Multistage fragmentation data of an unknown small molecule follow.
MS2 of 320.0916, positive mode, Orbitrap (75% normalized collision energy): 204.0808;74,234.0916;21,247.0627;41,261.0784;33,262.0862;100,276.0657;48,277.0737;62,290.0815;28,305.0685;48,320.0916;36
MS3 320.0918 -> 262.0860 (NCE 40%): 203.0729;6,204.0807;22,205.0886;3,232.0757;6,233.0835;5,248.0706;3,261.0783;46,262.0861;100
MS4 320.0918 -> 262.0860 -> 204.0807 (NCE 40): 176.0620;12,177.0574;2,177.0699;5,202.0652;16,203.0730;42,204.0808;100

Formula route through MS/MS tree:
C19H14NO4+ -(C2H2O2)-> C17H12NO2+ -(C2H2O2)-> C15H10N+
ADDUCT	[M]+
FORMULA	C19H14NO4+
NP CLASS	Alkaloids > Tyrosine alkaloids
NAME	Pseudocoptisine
SMILES	c1c2c(cc3c1OCO3)-c1cc3cc4c(cc3c[n+]1CC2)OCO4
